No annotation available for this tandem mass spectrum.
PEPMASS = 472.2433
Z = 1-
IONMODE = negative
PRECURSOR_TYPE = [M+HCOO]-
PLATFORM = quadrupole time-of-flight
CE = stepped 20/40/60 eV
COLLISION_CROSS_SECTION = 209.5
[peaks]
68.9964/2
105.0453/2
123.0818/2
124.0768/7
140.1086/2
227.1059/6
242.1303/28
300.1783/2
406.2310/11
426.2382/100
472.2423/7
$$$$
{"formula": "C22H32F3N3O2", "name": "4-(2-cyclohexylacetamido)-N-[2,2,2-trifluoro-1-(1-methyl-1H-pyrrol-3-yl)ethyl]cyclohexane-1-carboxamide", "smiles": "Cn1ccc(C(NC(=O)C2CCC(NC(=O)CC3CCCCC3)CC2)C(F)(F)F)c1"}
